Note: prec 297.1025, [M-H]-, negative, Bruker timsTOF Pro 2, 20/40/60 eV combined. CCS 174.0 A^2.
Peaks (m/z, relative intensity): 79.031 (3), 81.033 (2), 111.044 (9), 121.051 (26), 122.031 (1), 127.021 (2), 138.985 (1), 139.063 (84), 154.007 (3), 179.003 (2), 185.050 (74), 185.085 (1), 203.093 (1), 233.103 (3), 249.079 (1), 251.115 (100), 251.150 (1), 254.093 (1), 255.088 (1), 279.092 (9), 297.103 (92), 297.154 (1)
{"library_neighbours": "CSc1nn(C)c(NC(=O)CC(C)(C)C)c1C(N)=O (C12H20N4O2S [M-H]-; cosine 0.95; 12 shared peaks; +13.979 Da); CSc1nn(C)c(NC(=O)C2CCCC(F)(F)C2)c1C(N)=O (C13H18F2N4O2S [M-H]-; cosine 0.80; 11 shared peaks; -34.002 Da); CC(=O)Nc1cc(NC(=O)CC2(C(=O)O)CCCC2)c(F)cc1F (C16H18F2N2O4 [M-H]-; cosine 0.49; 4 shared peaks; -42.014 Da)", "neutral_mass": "298.1100", "formula": "C12H18N4O3S", "precursor_ion": "C12H17N4O3S-", "smiles": "CSc1nn(C)c(NC(=O)CC2CCCO2)c1C(N)=O"}
